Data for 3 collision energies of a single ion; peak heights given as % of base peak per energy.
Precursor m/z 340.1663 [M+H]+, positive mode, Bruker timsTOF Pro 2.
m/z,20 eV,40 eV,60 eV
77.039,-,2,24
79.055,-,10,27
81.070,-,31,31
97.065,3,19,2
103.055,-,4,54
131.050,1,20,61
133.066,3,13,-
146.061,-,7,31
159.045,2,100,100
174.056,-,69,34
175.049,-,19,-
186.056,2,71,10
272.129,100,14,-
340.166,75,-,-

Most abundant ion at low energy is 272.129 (C16H18NO3+); at high energy it is 159.045 (C10H7O2+).
Note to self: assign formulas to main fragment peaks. 272.129 C16H18NO3+, 186.056 C11H8NO2+, 174.056 C10H8NO2+, 159.045 C10H7O2+, 146.061 C9H8NO+, 133.066 C9H9O+, 131.050 C9H7O+, 103.055 C8H7+. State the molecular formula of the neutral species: C19H21N3O3. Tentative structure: O=C(NCC1CCCC1O)c1oc2ccccc2c1Cn1cccn1.
